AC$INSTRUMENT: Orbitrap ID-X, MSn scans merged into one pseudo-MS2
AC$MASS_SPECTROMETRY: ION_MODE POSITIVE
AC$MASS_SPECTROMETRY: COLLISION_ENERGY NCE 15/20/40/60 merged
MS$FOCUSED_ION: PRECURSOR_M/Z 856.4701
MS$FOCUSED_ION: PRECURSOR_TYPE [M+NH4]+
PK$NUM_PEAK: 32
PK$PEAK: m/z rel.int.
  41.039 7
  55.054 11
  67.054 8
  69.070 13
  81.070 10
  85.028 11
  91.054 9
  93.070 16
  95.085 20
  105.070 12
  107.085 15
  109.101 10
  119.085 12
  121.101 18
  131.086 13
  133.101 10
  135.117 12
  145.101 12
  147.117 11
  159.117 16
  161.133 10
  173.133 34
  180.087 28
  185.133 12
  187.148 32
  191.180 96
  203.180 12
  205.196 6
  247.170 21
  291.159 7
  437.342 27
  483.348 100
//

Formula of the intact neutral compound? C43H66O16. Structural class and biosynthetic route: Terpenoids > Triterpenoids > Oleanane triterpenoids. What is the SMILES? COC(=O)C1(C)CCC2(C(=O)OC3OC(CO)C(O)C(O)C3O)CCC3(C)C(=CCC4C5(C)CCC(OC6OC(C(=O)O)C(O)C(O)C6O)C(C)(C)C5CCC43C)C2C1. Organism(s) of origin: Talinum fruticosum, Chenopodium quinoa.
